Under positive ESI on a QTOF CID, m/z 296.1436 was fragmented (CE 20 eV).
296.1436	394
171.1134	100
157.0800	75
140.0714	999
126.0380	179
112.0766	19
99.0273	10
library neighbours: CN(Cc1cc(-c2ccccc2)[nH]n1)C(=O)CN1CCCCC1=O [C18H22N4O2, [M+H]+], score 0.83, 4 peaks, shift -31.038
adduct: [M+H]+
formula: C14H21N3O2S
fragments: 171.1134 C8H15N2O2+; 140.0714 C7H10NO2+; 126.0380 C6H8NS+
smiles: CCc1cnc(CN(C)C(=O)C2CCN(C)C(=O)C2)s1
name: N-[(5-ethyl-1,3-thiazol-2-yl)methyl]-N,1-dimethyl-2-oxopiperidine-4-carboxamide
